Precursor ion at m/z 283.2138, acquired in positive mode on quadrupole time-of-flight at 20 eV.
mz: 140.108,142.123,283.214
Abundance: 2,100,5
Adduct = [M+H]+
Neutral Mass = 282.2056
Candidate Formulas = C11H27FN4O3 (-0.7 ppm), C14H26N4O2 (+3.4 ppm), C9H27ClN8 (+6.4 ppm), C9H24F2N8 (-9.5 ppm)
Formula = C14H26N4O2
Precursor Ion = C14H27N4O2+
Smiles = C(CO)N1CCC(CN(C)Cc2noc(CC)n2)CC1
